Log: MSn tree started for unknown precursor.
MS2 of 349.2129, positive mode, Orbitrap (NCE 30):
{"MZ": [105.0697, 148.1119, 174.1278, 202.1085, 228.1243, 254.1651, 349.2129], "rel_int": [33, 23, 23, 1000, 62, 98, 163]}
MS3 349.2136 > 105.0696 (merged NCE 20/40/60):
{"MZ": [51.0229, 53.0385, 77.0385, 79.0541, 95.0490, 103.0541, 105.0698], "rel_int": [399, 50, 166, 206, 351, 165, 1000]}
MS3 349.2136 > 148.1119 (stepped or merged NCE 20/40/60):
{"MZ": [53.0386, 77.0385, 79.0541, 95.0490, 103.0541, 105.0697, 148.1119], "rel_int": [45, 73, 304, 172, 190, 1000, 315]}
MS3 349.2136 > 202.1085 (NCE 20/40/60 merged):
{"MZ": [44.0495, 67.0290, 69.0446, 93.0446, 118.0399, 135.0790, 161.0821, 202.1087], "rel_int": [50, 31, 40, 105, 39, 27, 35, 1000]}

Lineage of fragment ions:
C20H25N6+ -(C12H16N6)-> C8H9+
C20H25N6+ -(C10H11N5)-> C10H14N+
C20H25N6+ -(C10H13N)-> C10H12N5+
Which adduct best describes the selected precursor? [M+H]+. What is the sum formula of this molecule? C20H24N6. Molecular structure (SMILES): c1c(N2CCN(CCc3ccccc3)CC2)nc(C)nc1-n1cccn1.
